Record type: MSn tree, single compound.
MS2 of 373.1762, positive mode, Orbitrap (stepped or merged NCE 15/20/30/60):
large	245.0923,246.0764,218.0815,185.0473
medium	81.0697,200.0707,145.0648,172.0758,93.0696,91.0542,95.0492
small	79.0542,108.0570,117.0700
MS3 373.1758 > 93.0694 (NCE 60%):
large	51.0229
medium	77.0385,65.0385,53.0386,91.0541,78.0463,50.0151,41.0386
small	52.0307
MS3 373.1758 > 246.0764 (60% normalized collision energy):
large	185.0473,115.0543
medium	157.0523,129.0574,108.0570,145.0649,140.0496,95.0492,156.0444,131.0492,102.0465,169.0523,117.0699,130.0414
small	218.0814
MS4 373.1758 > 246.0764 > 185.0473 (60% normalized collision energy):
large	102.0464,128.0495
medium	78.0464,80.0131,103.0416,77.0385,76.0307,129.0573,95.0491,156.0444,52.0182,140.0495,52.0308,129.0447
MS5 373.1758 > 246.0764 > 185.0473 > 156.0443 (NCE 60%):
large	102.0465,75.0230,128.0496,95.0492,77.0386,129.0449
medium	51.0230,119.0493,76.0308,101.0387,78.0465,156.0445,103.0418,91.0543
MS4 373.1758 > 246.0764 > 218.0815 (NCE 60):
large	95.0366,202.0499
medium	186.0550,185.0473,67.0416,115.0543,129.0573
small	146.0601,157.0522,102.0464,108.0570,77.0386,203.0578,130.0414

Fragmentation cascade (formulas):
C20H25N2O5+ -(C13H16N2O5)-> C7H9+
C20H25N2O5+ -(C7H13NO)-> C13H12NO4+ -(C2H5O2)-> C11H7NO2+ -(CHO)-> C10H6NO+
C20H25N2O5+ -(C7H13NO)-> C13H12NO4+ -(CO)-> C12H12NO3+
adduct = [M+H]+
formula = C20H24N2O5
smiles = COc1cccc(Oc2ccc(C(=O)NC3(CCO)CCOCC3)nc2)c1
